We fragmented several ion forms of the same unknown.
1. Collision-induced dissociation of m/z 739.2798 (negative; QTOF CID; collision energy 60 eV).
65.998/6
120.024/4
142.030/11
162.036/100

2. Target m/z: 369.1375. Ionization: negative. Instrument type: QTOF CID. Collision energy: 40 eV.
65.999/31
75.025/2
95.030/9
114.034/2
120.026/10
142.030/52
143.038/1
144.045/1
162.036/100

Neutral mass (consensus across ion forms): 370.1435 from 739.2798 as [2M-H]-; 370.1448 from 369.1375 as [M-H]-
Formula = C19H19FN4O3
Fragments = from the [M-H]- precursor, 162.036 C9H5FNO-; 142.030 C9H4NO-; 95.030 C6H4F-; 65.999 C3NO-
Smiles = CC1Cc2c(C(=O)NCc3cc(-c4ccccc4F)on3)n[nH]c2C(C)O1
